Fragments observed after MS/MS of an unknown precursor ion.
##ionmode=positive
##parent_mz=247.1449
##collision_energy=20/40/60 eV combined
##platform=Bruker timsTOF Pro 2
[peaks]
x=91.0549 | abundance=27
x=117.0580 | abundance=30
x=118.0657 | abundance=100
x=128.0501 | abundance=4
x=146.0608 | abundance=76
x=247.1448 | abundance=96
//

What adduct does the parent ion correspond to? [M+H]+. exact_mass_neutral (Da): 246.1368. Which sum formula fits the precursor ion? C14H19N2O2+. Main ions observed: 146.0608 C9H8NO+, 128.0501 C9H6N+, 118.0657 C8H8N+, 117.0580 C8H7N+, 91.0549 C7H7+. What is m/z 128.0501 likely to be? C9H6N+. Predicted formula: C14H18N2O2. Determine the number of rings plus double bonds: 7. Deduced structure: O=C(NCC1CCOC1)C1CC1c1cccnc1.
